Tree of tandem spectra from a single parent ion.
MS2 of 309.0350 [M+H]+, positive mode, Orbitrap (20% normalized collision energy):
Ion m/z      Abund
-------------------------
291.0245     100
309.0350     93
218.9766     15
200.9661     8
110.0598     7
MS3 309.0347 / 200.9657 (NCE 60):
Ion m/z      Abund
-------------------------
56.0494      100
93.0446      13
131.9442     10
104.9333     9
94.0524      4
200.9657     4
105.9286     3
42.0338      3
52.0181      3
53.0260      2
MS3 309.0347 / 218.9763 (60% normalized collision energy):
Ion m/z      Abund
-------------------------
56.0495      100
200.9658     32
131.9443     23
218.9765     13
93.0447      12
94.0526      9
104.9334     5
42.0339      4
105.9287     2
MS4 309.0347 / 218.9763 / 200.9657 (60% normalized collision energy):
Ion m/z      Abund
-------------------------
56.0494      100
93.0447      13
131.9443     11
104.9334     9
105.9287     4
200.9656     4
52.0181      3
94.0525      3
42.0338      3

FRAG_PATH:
C12H14BrN4O+, minus C6H8N2 gives C6H6BrN2O+
Formula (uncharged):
C12H13BrN4O
What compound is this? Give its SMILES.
Cc1c(Br)c(C(=O)NCc2ccccn2)nn1C
Which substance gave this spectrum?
4-bromo-1,5-dimethyl-N-(2-pyridinylmethyl)-1H-pyrazole-3-carboxamide
